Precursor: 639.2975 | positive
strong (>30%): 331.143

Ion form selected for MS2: [2M+Na]+. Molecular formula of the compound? C16H21FN2O3. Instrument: Bruker timsTOF Pro 2. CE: stepped 20/40/60 eV. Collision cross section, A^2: 253.3.
